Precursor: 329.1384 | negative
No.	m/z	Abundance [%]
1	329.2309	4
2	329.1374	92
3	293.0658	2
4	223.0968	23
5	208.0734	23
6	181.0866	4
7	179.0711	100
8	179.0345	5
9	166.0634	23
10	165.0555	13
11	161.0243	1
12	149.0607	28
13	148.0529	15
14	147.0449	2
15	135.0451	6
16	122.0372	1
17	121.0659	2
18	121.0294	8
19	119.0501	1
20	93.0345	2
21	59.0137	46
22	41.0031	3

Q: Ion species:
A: [M-H]-
Q: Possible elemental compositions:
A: C14H23ClN4O3 (-0.6 ppm), C14H22F4O4 (+0.8 ppm), C12H19FN6O4 (+1.5 ppm), C19H22O5 (-3.2 ppm), C15H23F5S (+4.9 ppm); 26 CHNOPSFCl formulas within 5 ppm
Q: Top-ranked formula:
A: C19H22O5
Q: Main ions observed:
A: 179.0711 C10H11O3-; 149.0607 C9H9O2-; 59.0137 C2H3O2-
Q: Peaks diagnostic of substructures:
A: 59.0137 = acetate or sugar cross-ring ion
Q: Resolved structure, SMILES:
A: COc1cc(CCCOC(=O)CCc2ccc(O)cc2)ccc1O
Q: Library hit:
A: 3-(4-hydroxy-3-methoxyphenyl)propyl 3-(4-hydroxyphenyl)propanoate
Q: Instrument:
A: Orbitrap ID-X
Q: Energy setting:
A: stepped or merged NCE 20/30/60
